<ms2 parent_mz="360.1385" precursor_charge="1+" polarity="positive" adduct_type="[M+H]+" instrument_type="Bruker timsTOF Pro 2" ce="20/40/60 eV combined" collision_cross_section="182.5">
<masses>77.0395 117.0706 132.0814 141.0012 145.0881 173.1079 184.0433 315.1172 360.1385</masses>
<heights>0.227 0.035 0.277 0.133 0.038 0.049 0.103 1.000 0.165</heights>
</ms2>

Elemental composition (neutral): C18H21N3O3S
Structure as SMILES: NC(=O)C1c2ccccc2CCN1CCNS(=O)(=O)c1ccccc1
